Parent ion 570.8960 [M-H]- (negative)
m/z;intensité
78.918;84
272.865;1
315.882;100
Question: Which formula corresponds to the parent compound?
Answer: C16H8Br2F6N6O
Question: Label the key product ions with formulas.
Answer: 78.918 Br-
Question: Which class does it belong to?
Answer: Organoheterocyclic compounds > Azoles > Tetrazoles
Question: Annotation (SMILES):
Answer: O=C(Nc1cc(C(F)(F)F)cc(C(F)(F)F)c1)Nc1c(Br)cc(Br)cc1-c1nn[nH]n1
Question: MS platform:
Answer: Orbitrap ID-X
Question: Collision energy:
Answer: NCE 15/20/60 merged
